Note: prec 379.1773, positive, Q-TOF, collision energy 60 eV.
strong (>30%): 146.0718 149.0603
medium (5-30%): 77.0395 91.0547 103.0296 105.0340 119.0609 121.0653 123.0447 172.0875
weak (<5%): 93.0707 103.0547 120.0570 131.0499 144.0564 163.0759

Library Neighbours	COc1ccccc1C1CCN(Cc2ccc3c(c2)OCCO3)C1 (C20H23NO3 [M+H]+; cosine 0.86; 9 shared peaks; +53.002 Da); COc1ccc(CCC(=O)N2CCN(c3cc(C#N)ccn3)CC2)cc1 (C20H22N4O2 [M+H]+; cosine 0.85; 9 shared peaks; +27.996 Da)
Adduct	[M+H]+
Formula	C21H22N4O3
Precursor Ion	C21H23N4O3+
Groups	amide, nitrile, benzene ring, pyridine, piperazine
Smiles	N#Cc1ccnc(N2CCN(C(=O)CCc3ccc4c(c3)OCCO4)CC2)c1
Name	2-{4-[3-(2,3-dihydro-1,4-benzodioxin-6-yl)propanoyl]piperazin-1-yl}pyridine-4-carbonitrile
